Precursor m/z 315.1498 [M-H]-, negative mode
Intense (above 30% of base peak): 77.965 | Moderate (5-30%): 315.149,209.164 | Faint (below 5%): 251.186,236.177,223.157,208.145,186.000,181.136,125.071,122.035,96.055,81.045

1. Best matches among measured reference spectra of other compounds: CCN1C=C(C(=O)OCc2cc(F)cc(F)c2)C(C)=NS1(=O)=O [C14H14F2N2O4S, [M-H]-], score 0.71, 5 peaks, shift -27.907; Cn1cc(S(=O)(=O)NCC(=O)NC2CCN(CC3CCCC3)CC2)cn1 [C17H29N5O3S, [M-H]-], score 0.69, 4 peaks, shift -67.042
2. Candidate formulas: C13H24N4O3S (+0.5 ppm), C15H25ClF4 (-3.2 ppm), C8H19F3N8O2 (-3.9 ppm), C9H26ClN6O2P (+8.7 ppm); 33 CHNOPSFCl formulas within 10 ppm
3. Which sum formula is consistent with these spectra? C13H24N4O3S
4. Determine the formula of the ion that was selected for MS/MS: C13H23N4O3S-
5. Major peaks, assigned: 236.177 C13H22N3O-; 81.045 C4H5N2-; 77.965 NO2S-
6. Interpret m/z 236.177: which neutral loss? HNO2S
7. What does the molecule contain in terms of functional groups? amide, sulfonamide, pyrazole
8. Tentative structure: CCC(CC)CN(CC)C(=O)c1cnn(C)c1S(N)(=O)=O
9. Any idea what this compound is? N-ethyl-N-(2-ethylbutyl)-1-methyl-5-sulfamoyl-1H-pyrazole-4-carboxamide
10. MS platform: Bruker timsTOF Pro 2
11. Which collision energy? 40 eV
12. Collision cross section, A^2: 181.7
